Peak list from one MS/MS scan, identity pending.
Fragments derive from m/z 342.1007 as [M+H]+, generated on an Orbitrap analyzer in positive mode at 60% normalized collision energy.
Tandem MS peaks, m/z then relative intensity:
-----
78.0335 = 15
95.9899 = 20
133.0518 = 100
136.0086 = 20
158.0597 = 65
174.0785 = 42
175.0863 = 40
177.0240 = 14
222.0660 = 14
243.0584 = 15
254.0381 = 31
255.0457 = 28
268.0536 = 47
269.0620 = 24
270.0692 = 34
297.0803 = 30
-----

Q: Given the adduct [M+H]+, what is the neutral mass? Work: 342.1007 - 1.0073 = 341.0934 Da.
5 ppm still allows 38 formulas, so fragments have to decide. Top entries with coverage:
C13H13F2N5O4 -0.4 ppm, 79%
C9H18ClFN7O2P +0.6 ppm, 86%
C16H15N5O2S -3.6 ppm, 100%
C8H17ClFN9OS -4.4 ppm, 95%
Most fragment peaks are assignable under C16H15N5O2S, so it is kept (-3.6 ppm, RDBE 12).
Working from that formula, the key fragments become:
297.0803 C15H13N4OS+, loss of formamide (or NH3 + CO) (CH3NO)
268.0536 C14H10N3OS+, loss of C2H6N2O
254.0381 C13H8N3OS+, loss of C3H8N2O
175.0863 C10H11N2O+, loss of C6H5N3OS
158.0597 C10H8NO+, loss of C6H8N4OS
136.0086 C6H4N2S+, loss of C10H12N3O2
95.9899 C4H2NS+, loss of C12H14N4O2
We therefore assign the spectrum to COc1ccc(-c2ccnn2-c2ccc(SCC(N)=O)nn2)cc1, a compound of formula C16H15N5O2S.
